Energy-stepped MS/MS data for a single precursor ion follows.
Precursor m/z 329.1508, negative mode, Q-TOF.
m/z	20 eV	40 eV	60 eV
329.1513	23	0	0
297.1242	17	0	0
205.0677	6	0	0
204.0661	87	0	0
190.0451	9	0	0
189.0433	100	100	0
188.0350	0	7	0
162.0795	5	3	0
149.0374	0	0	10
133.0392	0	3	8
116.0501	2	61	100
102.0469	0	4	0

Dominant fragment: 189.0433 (C10H7NO3-) at low energy, 116.0501 (C8H6N-) at high energy.
1. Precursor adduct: [M-H]-
2. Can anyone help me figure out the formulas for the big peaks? 297.1242 C17H17N2O3-; 204.0661 C11H10NO3-; 189.0433 C10H7NO3-; 149.0374 C7H5N2O2-; 116.0501 C8H6N-
3. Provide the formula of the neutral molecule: C18H22N2O4
4. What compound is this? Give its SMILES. CCC(C)c1cc(C(=O)NC(Cc2ccccc2)C(=O)OC)on1
5. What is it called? methyl (2S)-2-{[3-(butan-2-yl)-1,2-oxazol-5-yl]formamido}-3-phenylpropanoate
